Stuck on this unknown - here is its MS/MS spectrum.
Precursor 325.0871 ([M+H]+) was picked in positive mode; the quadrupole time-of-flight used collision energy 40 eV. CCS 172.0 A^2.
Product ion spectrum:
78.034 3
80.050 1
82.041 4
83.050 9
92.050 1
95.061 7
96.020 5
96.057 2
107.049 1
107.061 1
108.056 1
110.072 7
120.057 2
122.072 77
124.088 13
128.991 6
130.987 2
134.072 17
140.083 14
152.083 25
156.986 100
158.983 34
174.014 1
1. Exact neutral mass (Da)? 324.0789
2. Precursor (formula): C14H15ClFN4O2+
3. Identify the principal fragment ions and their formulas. 156.986 C7H3ClFO+; 128.991 C6H3ClF+; 83.050 C5H7O+; 82.041 C3H4N3+
4. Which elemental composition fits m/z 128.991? C6H3ClF+
5. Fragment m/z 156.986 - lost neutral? C7H12N4O
6. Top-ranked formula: C14H14ClFN4O2
7. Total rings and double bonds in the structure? 9
8. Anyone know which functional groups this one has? amide; benzene ring; aryl fluoride; aryl chloride
9. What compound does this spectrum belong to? 3-chloro-2-fluoro-N-{[(2S,3S)-2-(1H-1,2,4-triazol-5-yl)oxolan-3-yl]methyl}benzamide
10. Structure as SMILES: O=C(NCC1CCOC1c1ncn[nH]1)c1cccc(Cl)c1F
